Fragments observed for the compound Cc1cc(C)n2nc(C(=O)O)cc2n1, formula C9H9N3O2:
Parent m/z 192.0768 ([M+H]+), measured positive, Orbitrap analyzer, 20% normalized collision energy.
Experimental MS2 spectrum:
m/e        norm. int. Annotation
================================
192.0767   1000       C9H10N3O2+
174.0662   82         C9H8N3O+
148.0867   58         C8H10N3+
